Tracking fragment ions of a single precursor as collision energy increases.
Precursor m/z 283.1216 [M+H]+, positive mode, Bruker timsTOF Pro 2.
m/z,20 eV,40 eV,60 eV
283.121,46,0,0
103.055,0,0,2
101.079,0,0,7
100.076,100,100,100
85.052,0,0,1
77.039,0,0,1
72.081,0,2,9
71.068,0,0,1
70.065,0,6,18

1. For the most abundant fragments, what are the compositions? 100.076 C5H10NO+; 70.065 C4H8N+
2. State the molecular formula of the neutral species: C14H19ClN2O2
3. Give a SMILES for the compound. O=C(CN1CCOCC1)NCCc1ccc(Cl)cc1
